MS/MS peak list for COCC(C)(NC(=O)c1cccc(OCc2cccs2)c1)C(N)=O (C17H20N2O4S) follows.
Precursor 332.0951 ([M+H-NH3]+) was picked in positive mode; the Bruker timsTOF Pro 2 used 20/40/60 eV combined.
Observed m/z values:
97.011 (999, C5H5S+), 99.006 (51), 128.063 (37), 161.042 (49, C10H9S+), 171.027 (43, C11H7S+), 184.053 (29), 189.037 (91, C11H9OS+), 199.022 (40, C12H7OS+), 217.033 (758, C12H9O2S+), 219.029 (45), 304.101 (193, C16H18NO3S+)
CCS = 176.2
